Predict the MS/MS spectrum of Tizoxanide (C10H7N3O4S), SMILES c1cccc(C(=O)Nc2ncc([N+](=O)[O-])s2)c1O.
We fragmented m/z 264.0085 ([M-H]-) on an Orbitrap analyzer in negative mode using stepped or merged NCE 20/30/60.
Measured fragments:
m/z 45.9930 : 0.20 <NO2->, 57.9752 : 0.27, 80.0010 : 0.04, 96.9861 : 0.11 <C3HN2S->, 113.9888 : 0.36 <C3H2N2OS->, 133.0289 : 0.06, 143.9866 : 0.49 <C3H2N3O2S->, 146.0241 : 0.05, 189.9960 : 0.50, 217.0067 : 1.00 <C10H5N2O2S->, 234.0095 : 0.10 <C10H6N2O3S->, 264.0073 : 0.42 <C10H6N3O4S->.
